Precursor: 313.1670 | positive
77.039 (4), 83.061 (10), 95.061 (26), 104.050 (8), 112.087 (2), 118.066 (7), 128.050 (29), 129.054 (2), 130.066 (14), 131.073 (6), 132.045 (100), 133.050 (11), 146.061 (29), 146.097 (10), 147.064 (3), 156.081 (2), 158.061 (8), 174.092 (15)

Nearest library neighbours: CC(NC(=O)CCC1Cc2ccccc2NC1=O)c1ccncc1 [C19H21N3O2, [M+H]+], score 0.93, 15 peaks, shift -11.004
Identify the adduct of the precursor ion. [M+H]+
Formula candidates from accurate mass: C17H20N4O2 (+3.5 ppm), C14H24N4O2S (-7.3 ppm), C12H20F4N4O (+7.7 ppm), C12H18F2N8 (-8.1 ppm), C10H25FN6S2 (+10.0 ppm); 31 CHNOPSFCl formulas within 10 ppm
Which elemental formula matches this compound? C17H20N4O2
Precursor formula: C17H21N4O2+
What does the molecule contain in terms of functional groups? amide; lactam; benzene ring; imidazole
Predicted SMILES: O=C(CCC1Cc2ccccc2NC1=O)NCCc1ncc[nH]1
Name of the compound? N-[2-(1H-imidazol-2-yl)ethyl]-3-(2-oxo-1,2,3,4-tetrahydroquinolin-3-yl)propanamide
Instrument: Bruker timsTOF Pro 2
Collision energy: 60 eV
CCS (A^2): 175.2
